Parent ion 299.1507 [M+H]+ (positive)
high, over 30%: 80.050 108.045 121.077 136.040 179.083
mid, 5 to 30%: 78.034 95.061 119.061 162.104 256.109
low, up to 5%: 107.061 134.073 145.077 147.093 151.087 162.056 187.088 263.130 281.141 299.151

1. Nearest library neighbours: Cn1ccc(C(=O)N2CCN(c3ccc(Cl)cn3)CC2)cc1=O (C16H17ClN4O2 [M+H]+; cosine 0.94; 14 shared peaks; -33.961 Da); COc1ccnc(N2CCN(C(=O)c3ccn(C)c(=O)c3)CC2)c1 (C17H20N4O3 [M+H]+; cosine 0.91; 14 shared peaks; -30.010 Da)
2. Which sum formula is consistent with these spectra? C16H18N4O2
3. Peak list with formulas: 179.083 C9H11N2O2+, 136.040 C7H6NO2+, 121.077 C7H9N2+, 108.045 C6H6NO+, 80.050 C5H6N+
4. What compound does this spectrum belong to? 1-methyl-4-[4-(pyridin-2-yl)piperazine-1-carbonyl]-1,2-dihydropyridin-2-one
5. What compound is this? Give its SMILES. Cn1ccc(C(=O)N2CCN(c3ccccn3)CC2)cc1=O
6. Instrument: Bruker timsTOF Pro 2
7. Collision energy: 40 eV
8. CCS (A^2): 168.9
